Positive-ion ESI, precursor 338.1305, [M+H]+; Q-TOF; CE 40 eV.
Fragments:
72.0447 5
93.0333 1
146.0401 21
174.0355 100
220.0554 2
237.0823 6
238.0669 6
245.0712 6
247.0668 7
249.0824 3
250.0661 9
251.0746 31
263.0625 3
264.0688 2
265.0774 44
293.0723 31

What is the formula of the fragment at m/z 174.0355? C10H5FNO+
Neutral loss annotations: C2H7N (dimethylamine or ethylamine) to 293.0723
Molecular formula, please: C19H16FN3O2
List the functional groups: amide, benzene ring, pyridine, aryl fluoride
Proposed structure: c1(F)ccc2ncc(C(=O)Nc3cccc(C(=O)N(C)C)c3)cc2c1
